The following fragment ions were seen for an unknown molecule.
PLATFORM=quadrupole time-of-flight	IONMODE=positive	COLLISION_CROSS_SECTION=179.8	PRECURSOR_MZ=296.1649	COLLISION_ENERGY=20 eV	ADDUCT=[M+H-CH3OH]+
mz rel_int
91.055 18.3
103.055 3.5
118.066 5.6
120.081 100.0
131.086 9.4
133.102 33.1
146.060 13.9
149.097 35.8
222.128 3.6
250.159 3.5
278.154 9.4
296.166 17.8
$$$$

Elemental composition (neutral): C20H25NO3. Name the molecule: 2-hydroxy-N-(2-methoxy-2-phenylethyl)-2-methyl-3-phenylbutanamide. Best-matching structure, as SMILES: COC(CNC(=O)C(C)(O)C(C)c1ccccc1)c1ccccc1.
